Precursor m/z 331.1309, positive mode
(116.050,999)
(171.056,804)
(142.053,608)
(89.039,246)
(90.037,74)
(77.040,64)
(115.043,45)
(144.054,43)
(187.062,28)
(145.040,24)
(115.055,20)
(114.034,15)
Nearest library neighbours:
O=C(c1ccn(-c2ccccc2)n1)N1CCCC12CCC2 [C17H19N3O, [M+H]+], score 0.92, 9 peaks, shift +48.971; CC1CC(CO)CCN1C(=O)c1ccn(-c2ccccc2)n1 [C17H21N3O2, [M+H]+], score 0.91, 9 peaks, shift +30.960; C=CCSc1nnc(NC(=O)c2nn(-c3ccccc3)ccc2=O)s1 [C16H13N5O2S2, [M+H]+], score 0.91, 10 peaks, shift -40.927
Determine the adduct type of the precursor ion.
[M+H]+
Empirical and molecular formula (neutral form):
C18H14N6O
Tentative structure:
c1ccc(-c2nnc[nH]2)cc1NC(=O)c1ccn(-c2ccccc2)n1
Instrument:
Bruker timsTOF Pro 2
CE:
60 eV
CCS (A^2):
190.4
